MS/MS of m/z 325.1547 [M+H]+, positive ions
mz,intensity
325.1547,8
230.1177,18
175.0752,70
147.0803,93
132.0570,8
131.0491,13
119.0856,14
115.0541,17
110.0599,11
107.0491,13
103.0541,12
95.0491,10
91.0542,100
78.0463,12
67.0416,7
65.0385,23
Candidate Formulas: C19H20N2O3 (+0.1 ppm), C10H22FN6O3P (-0.2 ppm), C14H21ClN6O (+2.7 ppm), C13H21N6O2P (+3.3 ppm), C16H21FN2O4 (-3.4 ppm); 21 CHNOPSFCl formulas within 5 ppm
Formula: C19H20N2O3
Fragments: 230.1177 C14H16NO2+, 175.0752 C11H11O2+, 147.0803 C10H11O+, 91.0542 C7H7+, 65.0385 C5H5+
Smiles: COc1ccccc1C1(C(=O)N2CC(Oc3ccncc3)C2)CC1
Instrument: Orbitrap ID-X, MSn scans merged into one pseudo-MS2
Collision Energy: NCE 20/30/40/60 merged
